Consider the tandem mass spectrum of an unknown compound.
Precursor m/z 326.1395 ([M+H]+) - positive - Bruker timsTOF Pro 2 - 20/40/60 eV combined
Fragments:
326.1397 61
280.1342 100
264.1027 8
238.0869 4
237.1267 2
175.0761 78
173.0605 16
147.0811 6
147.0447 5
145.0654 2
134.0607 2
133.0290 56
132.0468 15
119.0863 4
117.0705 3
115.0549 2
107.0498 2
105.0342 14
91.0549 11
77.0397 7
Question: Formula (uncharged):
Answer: C19H19NO4
Question: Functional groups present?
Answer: carboxylic acid, amide, benzene ring
Question: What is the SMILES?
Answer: CC1(C)COc2c(C(=O)Nc3cccc(CC(=O)O)c3)cccc21
